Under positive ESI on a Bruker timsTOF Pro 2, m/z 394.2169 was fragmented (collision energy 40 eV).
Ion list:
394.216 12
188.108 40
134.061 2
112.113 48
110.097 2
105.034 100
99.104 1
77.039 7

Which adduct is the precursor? [M+H]+. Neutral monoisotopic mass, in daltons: 393.2086. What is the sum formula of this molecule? C20H31N3O3S. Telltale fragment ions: 105.034 = benzoyl, 77.039 = phenyl. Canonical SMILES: CN1CCC(CN(C)S(=O)(=O)C2CCCN(C(=O)c3ccccc3)C2)CC1.
